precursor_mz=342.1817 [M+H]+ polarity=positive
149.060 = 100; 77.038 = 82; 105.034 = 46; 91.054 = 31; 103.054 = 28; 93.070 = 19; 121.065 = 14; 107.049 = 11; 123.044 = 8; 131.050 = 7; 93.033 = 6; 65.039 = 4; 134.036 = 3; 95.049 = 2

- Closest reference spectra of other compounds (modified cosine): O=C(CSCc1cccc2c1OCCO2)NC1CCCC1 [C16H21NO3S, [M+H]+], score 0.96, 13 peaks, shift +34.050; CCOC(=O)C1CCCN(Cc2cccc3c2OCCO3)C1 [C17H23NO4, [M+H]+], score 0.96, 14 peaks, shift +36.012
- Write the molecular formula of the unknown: C19H23N3O3
- Any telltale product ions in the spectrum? 91.054 = benzyl/tropylium; 77.038 = phenyl
- Structure, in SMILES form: Cc1nn(Cc2cccc3c2OCCO3)c(C)c1C1CCCC(=O)N1
- Instrument: Bruker timsTOF Pro 2
- Which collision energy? 60 eV
- CCS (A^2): 184.9
